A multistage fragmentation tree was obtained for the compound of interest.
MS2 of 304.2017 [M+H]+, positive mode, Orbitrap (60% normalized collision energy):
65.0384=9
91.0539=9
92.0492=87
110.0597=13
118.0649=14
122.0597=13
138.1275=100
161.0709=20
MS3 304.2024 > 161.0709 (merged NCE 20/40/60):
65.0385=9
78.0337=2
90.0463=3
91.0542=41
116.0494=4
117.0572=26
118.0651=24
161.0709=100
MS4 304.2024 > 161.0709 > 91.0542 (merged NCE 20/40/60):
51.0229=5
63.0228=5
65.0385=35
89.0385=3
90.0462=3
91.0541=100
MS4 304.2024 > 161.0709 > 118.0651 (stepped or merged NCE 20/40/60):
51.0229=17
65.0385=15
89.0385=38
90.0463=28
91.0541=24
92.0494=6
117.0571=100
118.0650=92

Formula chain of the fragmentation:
C17H26N3O2+ -(C8H17NO)-> C9H9N2O+ -(C2H2N2O)-> C7H7+
C17H26N3O2+ -(C8H17NO)-> C9H9N2O+ -(CHNO)-> C8H8N+
From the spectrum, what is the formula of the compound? C17H25N3O2
Output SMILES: C1(CNC(=O)c2ncc(C)cc2OC)CCN(C2CC2)CC1
